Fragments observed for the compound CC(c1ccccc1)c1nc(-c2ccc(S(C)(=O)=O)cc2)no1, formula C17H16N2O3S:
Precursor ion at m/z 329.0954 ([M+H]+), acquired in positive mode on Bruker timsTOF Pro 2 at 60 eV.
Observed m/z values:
LARGE (above 30% of base peak): 105.070 [C8H9+]	77.039 [C6H5+]	79.055 [C6H7+]
MEDIUM (5-30%): 103.055 [C8H7+]
SMALL (below 5%): 118.053 [C7H6N2+]
Collision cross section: 183.4
